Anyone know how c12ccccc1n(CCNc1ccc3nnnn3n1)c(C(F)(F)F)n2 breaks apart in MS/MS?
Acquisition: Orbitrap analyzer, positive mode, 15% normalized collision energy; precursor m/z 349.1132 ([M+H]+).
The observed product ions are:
mass|RelativeIntensity (%)|assignment
55.0289|5|
79.0288|5|
80.0491|7|
81.0444|21|
135.0662|41|
163.0724|100|C6H7N6+
187.0476|4|
224.1056|23|
349.1147|12|C14H12F3N8+
